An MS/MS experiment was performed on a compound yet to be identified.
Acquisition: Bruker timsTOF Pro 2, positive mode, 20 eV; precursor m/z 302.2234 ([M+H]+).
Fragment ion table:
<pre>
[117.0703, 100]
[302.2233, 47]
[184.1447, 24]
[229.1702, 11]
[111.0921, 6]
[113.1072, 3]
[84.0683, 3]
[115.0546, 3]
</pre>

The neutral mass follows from [M+H]+ as 302.2234 - 1.0073 = 301.2161 Da.
Even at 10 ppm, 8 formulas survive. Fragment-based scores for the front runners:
C15H28FN3O2 -1.4 ppm, 24%
C18H27N3O +2.4 ppm, 100%
C15H31N3OS -8.8 ppm, 24%
Going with C18H27N3O here - most fragments fit it, +2.4 ppm off, RDBE 7.
With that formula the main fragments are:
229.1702 C15H21N2+, loss of C3H7NO
184.1447 C9H18N3O+, loss of C9H10
117.0703 C9H9+, loss of C9H19N3O
111.0921 C6H11N2+, loss of C12H17NO
Substructures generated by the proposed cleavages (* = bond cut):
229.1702 *C(C)N1CCN(CC=Cc2ccccc2)CC1
184.1447 *N1CCN(C(C)C(=O)NCC)CC1
117.0703 *CC=Cc1ccccc1
111.0921 *C(C)N1CCN(*)CC1
Match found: C18H27N3O / CCNC(=O)C(C)N1CCN(CC=Cc2ccccc2)CC1
